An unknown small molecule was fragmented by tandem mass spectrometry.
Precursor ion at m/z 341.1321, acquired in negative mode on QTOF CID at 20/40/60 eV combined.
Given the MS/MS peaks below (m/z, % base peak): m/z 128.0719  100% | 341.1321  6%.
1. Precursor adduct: [M-H]-
2. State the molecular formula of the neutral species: C16H20F2N2O4
3. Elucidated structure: O=C(O)C1CCCN(C(=O)NCCc2ccccc2OC(F)F)C1
